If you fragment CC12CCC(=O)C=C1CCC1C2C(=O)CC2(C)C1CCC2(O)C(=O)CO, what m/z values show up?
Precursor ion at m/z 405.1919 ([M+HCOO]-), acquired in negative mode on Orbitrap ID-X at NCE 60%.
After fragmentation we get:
+++ (above 30% of base peak): m/z 137.060 [C8H9O2-]
++ (5-30%): m/z 44.998 57.034 [C3H5O-] 109.065 [C7H9O-] 122.037 [C7H6O2-] 123.045 [C7H7O2-] 123.081 [C8H11O-] 125.060 [C7H9O2-] 136.052 [C8H8O2-] 149.060 [C9H9O2-] 311.164 [C20H23O3-] 329.174 [C20H25O4-]
